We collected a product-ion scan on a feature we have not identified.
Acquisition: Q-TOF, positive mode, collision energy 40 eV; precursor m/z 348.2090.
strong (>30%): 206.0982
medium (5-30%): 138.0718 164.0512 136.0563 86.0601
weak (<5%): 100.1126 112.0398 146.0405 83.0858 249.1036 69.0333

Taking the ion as [M+H]+, the neutral mass is 348.2090 - 1.0073 = 347.2017 Da.
Neutral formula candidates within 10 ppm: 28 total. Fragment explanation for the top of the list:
C19H26FN3O2 +2.4 ppm, 98%
C9H24F3N9O2 +3.5 ppm, 66%
C14H29N5O3S +7.5 ppm, 92%
With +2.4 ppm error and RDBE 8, C19H26FN3O2 fits the fragments better than the alternatives.
Sub-formulas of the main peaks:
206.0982 C12H13FNO+, loss of C7H14N2O
164.0512 C9H7FNO+, loss of C10H20N2O
138.0718 C8H9FN+, loss of C11H18N2O2
136.0563 C8H7FN+, loss of C11H20N2O2
112.0398 C5H6NO2+, loss of C14H21FN2
100.1126 C6H14N+, loss of C13H13FN2O2
86.0601 C4H8NO+, loss of C15H19FN2O
Fragmentation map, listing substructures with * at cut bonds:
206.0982 *CCCC(=O)N1CCc2cc(F)ccc21
164.0512 *C(=O)N1CCc2cc(F)ccc21
138.0718 *N1CCc2cc(F)ccc21
136.0563 *N1CCc2cc(F)ccc21
Record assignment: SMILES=C(=O)(CCCNC(=O)NC1CCCCC1)N1CCc2cc(F)ccc21; formula=C19H26FN3O2
